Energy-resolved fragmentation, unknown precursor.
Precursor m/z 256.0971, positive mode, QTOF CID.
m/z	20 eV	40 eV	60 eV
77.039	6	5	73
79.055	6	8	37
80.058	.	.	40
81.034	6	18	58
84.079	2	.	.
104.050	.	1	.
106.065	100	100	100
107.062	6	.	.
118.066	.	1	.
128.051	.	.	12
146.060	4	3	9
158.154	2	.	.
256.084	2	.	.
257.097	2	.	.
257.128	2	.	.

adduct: [M+H-NH3]+
fragments: 128.051 C9H6N+; 106.065 C7H8N+; 81.034 C5H5O+; 79.055 C6H7+; 77.039 C6H5+
formula: C15H16N2O3
smiles: NC(=O)C(NC(=O)CCc1ccco1)c1ccccc1
